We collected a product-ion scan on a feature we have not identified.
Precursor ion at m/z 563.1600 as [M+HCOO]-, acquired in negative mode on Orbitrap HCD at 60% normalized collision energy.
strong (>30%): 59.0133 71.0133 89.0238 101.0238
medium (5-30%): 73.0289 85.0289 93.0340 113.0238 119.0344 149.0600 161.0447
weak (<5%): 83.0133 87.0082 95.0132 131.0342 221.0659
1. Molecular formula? C22H30O14
2. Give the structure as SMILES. OC1C(CO)OC(OCC2OC(OC3OC=C4C(=O)OCC=C4C3C=C)C(O)C(O)C2O)C(O)C1O
3. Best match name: 6'-O-beta-D-Glucosylgentiopicroside
4. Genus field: Gentiana
